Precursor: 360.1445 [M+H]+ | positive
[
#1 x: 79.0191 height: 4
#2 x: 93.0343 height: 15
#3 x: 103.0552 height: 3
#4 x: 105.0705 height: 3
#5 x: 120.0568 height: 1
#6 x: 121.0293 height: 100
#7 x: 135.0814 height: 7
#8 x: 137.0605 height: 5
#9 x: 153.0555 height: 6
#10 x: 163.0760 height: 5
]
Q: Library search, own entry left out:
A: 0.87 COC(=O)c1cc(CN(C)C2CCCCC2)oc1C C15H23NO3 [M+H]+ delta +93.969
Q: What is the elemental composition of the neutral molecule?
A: C19H21NO6
Q: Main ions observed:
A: 163.0760 C10H11O2+, 153.0555 C8H9O3+, 135.0814 C9H11O+, 121.0293 C7H5O2+, 93.0343 C6H5O+
Q: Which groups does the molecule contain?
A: ester, amide, methoxy, benzene ring, furan
Q: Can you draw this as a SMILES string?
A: COC(=O)c1cc(CNC(=O)C2COc3cc(OC)ccc3C2)oc1C
Q: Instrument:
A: Bruker timsTOF Pro 2
Q: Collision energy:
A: 60 eV
Q: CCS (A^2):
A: 189.9
